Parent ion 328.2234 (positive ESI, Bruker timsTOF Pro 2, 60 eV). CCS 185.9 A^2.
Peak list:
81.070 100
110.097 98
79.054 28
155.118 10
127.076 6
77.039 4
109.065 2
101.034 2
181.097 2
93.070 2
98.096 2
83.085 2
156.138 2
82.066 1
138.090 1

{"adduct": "[M+H]+", "formula": "C16H29N3O4", "name": "ethyl 1-({2-[(tert-butylcarbamoyl)amino]-2-oxoethyl}amino)cyclohexane-1-carboxylate", "smiles": "CCOC(=O)C1(NCC(=O)NC(=O)NC(C)(C)C)CCCCC1"}
